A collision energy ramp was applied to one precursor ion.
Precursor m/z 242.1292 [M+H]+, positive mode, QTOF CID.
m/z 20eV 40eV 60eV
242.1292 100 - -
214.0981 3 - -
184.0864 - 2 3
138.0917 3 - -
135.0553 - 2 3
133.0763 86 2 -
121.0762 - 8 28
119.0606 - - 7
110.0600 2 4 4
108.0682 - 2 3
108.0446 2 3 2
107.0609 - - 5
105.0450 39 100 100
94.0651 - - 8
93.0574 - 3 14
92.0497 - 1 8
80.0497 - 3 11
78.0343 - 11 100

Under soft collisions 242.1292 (C14H16N3O+) leads; under hard collisions 78.0343 (C5H4N+) leads.
Peak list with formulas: 133.0763 C8H9N2+; 121.0762 C7H9N2+; 105.0450 C6H5N2+; 93.0574 C6H7N+; 80.0497 C5H6N+; 78.0343 C5H4N+
Composition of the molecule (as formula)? C14H15N3O
Deduced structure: CCN(C(=O)c1cccnc1)c1cccnc1C
